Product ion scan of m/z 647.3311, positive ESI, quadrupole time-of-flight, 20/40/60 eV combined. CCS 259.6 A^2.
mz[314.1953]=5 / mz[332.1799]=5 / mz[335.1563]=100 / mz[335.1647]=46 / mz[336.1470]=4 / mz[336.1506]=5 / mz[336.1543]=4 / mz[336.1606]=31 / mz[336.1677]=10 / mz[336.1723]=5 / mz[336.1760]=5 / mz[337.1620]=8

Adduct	[2M+Na]+
Formula	C16H20N6O
Rdbe	10
